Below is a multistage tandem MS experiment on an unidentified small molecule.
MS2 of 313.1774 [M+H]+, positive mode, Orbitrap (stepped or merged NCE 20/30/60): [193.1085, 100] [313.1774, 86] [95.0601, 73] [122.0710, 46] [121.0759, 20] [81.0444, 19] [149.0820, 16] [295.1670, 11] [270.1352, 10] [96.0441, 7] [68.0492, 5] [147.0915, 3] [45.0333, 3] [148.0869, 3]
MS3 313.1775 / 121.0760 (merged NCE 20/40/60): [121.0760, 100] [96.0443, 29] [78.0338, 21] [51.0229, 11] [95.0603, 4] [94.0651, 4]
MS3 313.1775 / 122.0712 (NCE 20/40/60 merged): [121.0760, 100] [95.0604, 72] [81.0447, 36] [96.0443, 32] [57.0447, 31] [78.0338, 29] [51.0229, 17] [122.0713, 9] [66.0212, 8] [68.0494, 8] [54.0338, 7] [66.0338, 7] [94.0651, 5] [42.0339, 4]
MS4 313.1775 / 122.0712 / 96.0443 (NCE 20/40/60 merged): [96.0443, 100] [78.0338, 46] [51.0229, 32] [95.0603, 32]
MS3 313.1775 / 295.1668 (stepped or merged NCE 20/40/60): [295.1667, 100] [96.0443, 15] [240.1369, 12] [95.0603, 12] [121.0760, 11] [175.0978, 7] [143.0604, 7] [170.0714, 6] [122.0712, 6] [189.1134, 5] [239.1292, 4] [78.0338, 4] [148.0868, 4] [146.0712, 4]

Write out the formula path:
C16H21N6O+, minus C9H12N4O gives C7H9N2+
C16H21N6O+, minus C10H13N3O gives C6H8N3+
C16H21N6O+, minus H2O gives C16H19N6+
- Which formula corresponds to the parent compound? C16H20N6O
- Top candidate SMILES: CNc1nc(C)cc(C(=O)N2CCN(c3ccccn3)CC2)n1
